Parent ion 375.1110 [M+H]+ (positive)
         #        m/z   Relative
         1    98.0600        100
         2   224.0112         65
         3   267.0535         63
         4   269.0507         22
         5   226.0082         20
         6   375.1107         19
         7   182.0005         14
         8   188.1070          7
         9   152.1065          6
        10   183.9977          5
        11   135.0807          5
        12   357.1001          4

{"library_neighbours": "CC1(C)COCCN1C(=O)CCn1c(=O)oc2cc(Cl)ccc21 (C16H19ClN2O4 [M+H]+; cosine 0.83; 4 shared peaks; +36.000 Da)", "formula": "C19H19ClN2O4", "precursor_ion": "C19H20ClN2O4+", "rdbe": "11", "smiles": "c1(C)ccc(OCCNC(=O)CCn2c(=O)oc3cc(Cl)ccc32)cc1", "instrument": "Bruker timsTOF Pro 2", "collision_energy": "20 eV", "ccs": "192.7"}
